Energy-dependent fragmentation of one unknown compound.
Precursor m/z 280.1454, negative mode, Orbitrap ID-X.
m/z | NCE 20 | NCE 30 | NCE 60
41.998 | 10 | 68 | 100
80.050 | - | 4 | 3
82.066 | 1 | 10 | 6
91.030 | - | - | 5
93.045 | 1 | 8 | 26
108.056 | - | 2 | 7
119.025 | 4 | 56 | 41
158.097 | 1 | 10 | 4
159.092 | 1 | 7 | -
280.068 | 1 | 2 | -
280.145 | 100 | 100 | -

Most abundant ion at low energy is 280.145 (C17H18N3O-); at high energy it is 41.998 (CNO-).
Q: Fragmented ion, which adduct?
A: [M-H]-
Q: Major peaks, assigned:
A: 158.097 C11H12N-, 119.025 C6H3N2O-, 93.045 C5H5N2-, 41.998 CNO-
Q: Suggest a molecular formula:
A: C17H19N3O
Q: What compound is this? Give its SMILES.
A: O=C(Nc1ccncc1)N1CCCCC1c1ccccc1
